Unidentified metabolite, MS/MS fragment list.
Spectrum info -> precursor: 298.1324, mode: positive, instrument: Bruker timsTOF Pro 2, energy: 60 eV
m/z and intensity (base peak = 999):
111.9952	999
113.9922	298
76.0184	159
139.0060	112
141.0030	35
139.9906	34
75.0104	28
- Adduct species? [M+H]+
- Which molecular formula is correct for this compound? C14H20ClN3O2
- Does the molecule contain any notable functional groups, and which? amide; alcohol; tertiary amine; pyridine; piperazine; aryl chloride
- Structure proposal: CC1CN(C(=O)c2ccc(Cl)cn2)CC(C)N1CCO
